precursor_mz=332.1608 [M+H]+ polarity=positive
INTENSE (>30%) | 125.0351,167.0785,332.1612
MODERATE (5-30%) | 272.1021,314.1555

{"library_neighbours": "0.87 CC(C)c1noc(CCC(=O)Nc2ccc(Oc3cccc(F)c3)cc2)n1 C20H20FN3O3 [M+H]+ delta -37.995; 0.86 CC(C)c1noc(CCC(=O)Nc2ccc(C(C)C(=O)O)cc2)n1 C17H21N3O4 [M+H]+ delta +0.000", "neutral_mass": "331.1532", "formula": "C17H21N3O4", "precursor_ion": "C17H22N3O4+", "smiles": "CC(C)c1noc(CCC(=O)Nc2cccc(CCC(=O)O)c2)n1", "instrument": "Bruker timsTOF Pro 2", "collision_energy": "20 eV", "ccs": "177.2"}
